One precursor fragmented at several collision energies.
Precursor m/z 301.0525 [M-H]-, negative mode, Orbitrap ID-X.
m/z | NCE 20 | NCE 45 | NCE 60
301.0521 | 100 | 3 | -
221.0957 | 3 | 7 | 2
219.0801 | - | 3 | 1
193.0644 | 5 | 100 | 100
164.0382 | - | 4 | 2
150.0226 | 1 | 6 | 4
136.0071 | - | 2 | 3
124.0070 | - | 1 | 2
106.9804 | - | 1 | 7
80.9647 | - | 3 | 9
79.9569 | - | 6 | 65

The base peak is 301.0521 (C8H17N2O6S2-) when the collision energy is low and 193.0644 (C6H13N2O3S-) when it is high.
- Anyone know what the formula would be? C8H18N2O6S2
- Compound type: Organoheterocyclic compounds > Diazinanes > Piperazines
- What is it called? PIPES
- Candidate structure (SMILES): O=S(=O)(O)CCN1CCN(CCS(=O)(=O)O)CC1
